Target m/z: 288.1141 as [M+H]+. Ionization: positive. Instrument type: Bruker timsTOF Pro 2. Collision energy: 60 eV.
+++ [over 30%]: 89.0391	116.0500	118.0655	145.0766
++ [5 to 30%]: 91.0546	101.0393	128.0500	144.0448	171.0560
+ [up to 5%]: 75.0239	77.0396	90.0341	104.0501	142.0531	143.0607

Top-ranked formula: C18H13N3O. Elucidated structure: O=C(Nc1cnc2ccccc2c1)c1cccc2cc[nH]c12.
